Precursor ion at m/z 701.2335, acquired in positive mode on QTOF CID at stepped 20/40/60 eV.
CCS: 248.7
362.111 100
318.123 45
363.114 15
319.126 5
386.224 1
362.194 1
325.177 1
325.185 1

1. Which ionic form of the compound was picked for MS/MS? [2M+Na]+
2. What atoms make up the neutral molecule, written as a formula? C18H17N3O4
3. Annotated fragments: 362.111 C18H17N3NaO4+
